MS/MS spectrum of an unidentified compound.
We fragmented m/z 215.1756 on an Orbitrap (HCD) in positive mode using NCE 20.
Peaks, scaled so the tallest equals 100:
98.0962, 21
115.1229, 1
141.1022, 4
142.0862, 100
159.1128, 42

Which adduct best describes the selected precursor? [M+H]+. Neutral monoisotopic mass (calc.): 214.1681. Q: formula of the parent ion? C11H23N2O2+. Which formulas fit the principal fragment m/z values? 159.1128 C7H15N2O2+, 142.0862 C7H12NO2+, 98.0962 C6H12N+. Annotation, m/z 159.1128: C7H15N2O2+. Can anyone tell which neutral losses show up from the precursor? C4H8 (butene) to 159.1128. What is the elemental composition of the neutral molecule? C11H22N2O2. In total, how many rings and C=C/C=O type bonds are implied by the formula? 2. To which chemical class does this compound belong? Piperidines. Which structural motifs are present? primary amine; carbamate; piperidine. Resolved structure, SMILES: CC(C)(C)OC(=O)N1CCC(CN)CC1.
